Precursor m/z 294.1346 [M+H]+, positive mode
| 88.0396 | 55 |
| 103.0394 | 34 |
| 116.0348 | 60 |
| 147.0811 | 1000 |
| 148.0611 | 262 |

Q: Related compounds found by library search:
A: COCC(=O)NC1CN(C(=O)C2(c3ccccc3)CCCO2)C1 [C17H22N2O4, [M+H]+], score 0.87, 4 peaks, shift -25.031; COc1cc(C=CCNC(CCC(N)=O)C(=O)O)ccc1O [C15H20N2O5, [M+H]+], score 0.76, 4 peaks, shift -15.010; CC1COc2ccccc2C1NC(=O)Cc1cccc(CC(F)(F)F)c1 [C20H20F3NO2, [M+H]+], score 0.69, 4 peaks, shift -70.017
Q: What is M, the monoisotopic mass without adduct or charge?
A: 293.1263
Q: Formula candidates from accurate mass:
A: C16H23NS2 (+0.4 ppm), C11H15F4N5 (+3.3 ppm), C15H19NO5 (+3.4 ppm); 11 CHNOPSFCl formulas within 5 ppm
Q: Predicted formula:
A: C15H19NO5
Q: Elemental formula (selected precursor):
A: C15H20NO5+
Q: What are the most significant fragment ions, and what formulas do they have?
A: 148.0611 C5H10NO4+; 147.0811 C10H11O+; 116.0348 C4H6NO3+; 103.0394 C4H7O3+; 88.0396 C3H6NO2+
Q: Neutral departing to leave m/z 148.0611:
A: C10H10O
Q: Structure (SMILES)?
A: COC(=O)COCC(=O)NC1CC(C)Oc2ccccc21
Q: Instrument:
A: Orbitrap ID-X
Q: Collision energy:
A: NCE 15%
